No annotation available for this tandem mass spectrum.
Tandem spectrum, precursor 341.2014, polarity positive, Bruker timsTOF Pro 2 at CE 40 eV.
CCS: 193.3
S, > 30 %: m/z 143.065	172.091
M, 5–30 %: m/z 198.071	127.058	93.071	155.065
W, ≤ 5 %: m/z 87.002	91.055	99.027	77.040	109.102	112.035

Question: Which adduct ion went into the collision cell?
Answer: [M+H]+
Question: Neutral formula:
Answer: C16H28N4O2S
Question: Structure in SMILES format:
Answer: C1(C)CC(CNC(=O)NCc2nnc(C(C)(C)C)s2)CC(C)O1
